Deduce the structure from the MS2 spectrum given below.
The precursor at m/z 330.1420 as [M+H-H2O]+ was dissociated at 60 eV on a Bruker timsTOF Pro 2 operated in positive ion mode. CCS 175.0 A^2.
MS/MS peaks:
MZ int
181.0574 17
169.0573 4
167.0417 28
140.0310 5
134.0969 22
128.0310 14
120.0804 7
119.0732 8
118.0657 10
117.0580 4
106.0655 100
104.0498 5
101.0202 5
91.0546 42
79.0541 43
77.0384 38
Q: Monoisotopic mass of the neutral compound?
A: 347.1445
Q: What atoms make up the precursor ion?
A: C18H18F2N3O+
Q: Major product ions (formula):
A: 167.0417 C8H5F2N2+; 106.0655 C7H8N+; 91.0546 C7H7+; 79.0541 C6H7+; 77.0384 C6H5+
Q: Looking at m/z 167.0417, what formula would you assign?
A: C8H5F2N2+
Q: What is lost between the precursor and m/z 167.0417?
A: C10H13NO
Q: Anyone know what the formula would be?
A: C18H19F2N3O2
Q: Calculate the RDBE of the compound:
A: 10
Q: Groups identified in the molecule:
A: amide, aniline nitrogen, benzene ring, aryl fluoride
Q: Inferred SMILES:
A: CCN(C(=O)CNc1cc(F)c(F)cc1NC(C)=O)c1ccccc1
